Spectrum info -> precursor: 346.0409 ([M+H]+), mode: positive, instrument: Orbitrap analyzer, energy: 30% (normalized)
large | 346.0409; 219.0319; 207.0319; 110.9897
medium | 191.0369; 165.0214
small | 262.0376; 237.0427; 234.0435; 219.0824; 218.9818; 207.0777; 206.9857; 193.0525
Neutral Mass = 345.0339
Precursor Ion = C16H13ClN3O2S+
Fragments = 219.0319 C11H8ClN2O+; 207.0319 C10H8ClN2O+; 110.9897 C5H3OS+
Formula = C16H12ClN3O2S
Rdbe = 12
Groups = amide; pyridine; thiophene; pyrimidine; aryl chloride
Smiles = n12cc(Cl)ccc1nc1c(c2=O)CN(C(=O)c2ccsc2)CC1
